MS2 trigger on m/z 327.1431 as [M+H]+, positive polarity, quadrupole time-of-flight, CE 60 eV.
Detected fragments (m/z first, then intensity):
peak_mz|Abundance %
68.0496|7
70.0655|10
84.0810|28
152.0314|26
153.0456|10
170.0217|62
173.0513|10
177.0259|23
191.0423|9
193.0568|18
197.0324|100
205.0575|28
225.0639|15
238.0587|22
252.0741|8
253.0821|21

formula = C15H17F3N4O
smiles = FC(F)(F)c1ccc(N2CCN(C(C)C(N)=O)CC2)cc1C#N
